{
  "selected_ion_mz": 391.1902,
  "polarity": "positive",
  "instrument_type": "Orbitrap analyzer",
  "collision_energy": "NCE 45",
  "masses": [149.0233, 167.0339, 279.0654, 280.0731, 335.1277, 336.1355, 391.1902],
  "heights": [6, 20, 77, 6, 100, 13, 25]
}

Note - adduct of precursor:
[M+H]+
Formula:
C25H26O4
Inferred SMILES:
CC(C)=CCc1cc(-c2cc(=O)c3cc(CC=C(C)C)c(O)cc3o2)ccc1O
What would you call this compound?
Licoflavone B
